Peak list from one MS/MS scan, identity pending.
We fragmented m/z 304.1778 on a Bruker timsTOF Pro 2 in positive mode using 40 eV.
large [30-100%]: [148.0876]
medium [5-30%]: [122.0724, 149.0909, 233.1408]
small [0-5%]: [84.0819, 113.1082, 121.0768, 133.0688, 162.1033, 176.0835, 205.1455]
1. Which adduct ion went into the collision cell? [M+H]+
2. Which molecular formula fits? C15H21N5O2
3. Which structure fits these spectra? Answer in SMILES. Cc1c(-c2cc(CN3CCCNC(=O)C3C)on2)cnn1C
